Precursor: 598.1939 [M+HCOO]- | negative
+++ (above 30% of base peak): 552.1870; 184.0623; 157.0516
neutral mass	553.1962
formula	C26H23F4N9O
neutral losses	CH2O2 (formic acid from the adduct) to 552.1870
class	Organoheterocyclic compounds > Pyridines and derivatives > Pyridinecarboxylic acids and derivatives
groups	amide, tertiary amine, nitrile, pyridine, piperidine, pyrazole, pyrimidine
smiles	N#CCC1(n2cc(-c3ncnc4[nH]ccc34)cn2)CN(C2CCN(C(=O)c3ccnc(C(F)(F)F)c3F)CC2)C1
name	Itacitinib
instrument	Orbitrap ID-X
collision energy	NCE 15/20/60 merged
